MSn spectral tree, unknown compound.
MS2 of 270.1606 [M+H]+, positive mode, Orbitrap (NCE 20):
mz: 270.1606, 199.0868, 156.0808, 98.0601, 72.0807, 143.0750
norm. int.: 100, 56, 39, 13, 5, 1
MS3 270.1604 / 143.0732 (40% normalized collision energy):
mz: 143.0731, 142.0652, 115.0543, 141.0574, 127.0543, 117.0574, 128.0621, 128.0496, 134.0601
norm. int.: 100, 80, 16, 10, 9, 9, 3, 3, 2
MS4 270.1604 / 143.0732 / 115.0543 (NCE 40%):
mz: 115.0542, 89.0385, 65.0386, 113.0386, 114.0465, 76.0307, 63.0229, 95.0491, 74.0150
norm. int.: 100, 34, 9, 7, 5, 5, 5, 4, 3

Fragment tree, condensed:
C16H20N3O+, minus C6H11N2O gives C10H9N+, minus CH2N gives C9H7+
Question: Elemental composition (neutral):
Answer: C16H19N3O
Question: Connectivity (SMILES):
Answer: O=C(NCCc1ccc2ncccc2c1)N1CCCC1
